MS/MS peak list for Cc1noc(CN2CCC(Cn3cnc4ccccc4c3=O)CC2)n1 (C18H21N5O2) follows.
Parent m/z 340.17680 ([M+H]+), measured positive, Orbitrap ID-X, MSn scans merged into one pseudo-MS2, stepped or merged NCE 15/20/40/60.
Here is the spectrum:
44.04947 9 C2H6N+
67.05412 8 C5H7+
69.04459 25 C3H5N2+
79.05410 12 C6H7+
81.06976 15 C6H9+
110.09633 45 C7H12N+
129.04457 8 C8H5N2+
147.05518 9 C8H7N2O+
194.12873 93 C10H16N3O+
213.10231 22 C13H13N2O+
256.14439 100 C15H18N3O+
340.17639 14 C18H22N5O2+
